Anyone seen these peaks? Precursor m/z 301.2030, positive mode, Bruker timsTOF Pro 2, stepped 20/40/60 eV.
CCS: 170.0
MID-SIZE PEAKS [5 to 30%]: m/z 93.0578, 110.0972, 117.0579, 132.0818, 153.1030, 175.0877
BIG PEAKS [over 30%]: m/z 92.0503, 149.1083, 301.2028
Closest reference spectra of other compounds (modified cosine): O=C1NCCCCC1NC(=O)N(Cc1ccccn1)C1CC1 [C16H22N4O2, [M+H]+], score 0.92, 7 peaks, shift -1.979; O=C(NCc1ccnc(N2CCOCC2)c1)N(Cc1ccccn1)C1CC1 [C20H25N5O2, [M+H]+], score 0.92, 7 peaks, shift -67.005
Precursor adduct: [M+H]+
Best-fit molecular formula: C17H24N4O
Formula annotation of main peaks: 175.0877 C10H11N2O+, 153.1030 C8H13N2O+, 149.1083 C9H13N2+, 132.0818 C9H10N+, 117.0579 C8H7N+, 110.0972 C7H12N+, 93.0578 C6H7N+, 92.0503 C6H6N+
Compute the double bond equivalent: 8
What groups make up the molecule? secondary amine, urea, pyridine, piperidine
Output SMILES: O=C(NC1CC12CCNCC2)N(Cc1ccccn1)C1CC1
